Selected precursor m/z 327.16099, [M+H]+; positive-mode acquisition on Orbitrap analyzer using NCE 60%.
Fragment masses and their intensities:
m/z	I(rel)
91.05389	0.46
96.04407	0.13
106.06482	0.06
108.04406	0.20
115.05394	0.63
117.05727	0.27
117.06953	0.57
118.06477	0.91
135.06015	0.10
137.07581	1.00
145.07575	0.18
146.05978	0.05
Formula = C18H19FN4O
Smiles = Cc1cc(F)ccc1C(C)n1cc(CC(O)c2ccccn2)nn1
